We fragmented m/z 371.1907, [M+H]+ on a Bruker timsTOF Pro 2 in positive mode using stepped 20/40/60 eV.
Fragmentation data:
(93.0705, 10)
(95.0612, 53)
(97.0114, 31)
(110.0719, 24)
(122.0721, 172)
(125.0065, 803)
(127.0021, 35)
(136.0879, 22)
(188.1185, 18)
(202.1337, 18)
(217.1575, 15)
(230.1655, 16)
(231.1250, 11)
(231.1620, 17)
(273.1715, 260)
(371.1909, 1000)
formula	C20H26N4OS
groups	amide; aniline nitrogen; piperidine; pyrrolidine; thiophene
smiles	Cc1ccc(N2CCC3(CC2)CC(C)N(C(=O)c2ccc(C)s2)C3)nn1
